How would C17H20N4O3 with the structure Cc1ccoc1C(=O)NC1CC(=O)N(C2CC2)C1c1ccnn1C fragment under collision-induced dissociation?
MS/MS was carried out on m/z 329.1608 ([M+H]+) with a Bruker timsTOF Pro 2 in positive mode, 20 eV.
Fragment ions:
109.030 162 C6H5O2+
162.065 30 C8H8N3O+
176.119 80 C10H14N3+
203.130 46 C11H15N4+
204.114 313 C11H14N3O+
229.098 23 C13H13N2O2+
230.094 34 C12H12N3O2+
244.109 322 C13H14N3O2+
246.125 98 C13H16N3O2+
247.110 140
272.103 999 C14H14N3O3+
329.162 260 C17H21N4O3+
